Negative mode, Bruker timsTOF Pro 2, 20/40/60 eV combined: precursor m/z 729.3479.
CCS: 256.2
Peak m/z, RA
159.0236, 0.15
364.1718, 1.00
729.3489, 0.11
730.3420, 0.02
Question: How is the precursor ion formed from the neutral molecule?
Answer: [2M-H]-
Question: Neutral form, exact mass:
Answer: 365.1773
Question: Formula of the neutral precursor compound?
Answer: C18H27N3O3S
Question: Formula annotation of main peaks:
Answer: 159.0236 C5H7N2O2S-
Question: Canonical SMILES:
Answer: Cn1cc(S(N)(=O)=O)cc1C(=O)NCCC12CC3CC(CC(C3)C1)C2
